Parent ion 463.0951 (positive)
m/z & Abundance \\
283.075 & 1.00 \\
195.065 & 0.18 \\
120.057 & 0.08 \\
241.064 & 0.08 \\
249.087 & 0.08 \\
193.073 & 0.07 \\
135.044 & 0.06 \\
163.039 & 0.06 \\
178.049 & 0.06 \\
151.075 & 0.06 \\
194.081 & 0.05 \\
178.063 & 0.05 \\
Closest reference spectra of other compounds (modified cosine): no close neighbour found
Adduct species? [M+H]+
Formula: C19H19ClN6O4S
Note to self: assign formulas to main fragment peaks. 283.075 C12H15N2O4S+, 249.087 C12H13N2O4+, 241.064 C10H13N2O3S+, 163.039 C9H7O3+, 135.044 C8H7O2+
Annotated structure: COc1ccc(C=NNC(=O)CSc2nnnn2-c2ccc(Cl)cc2)c(OC)c1OC
MS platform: Orbitrap ID-X
Collision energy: merged NCE 15/20/60
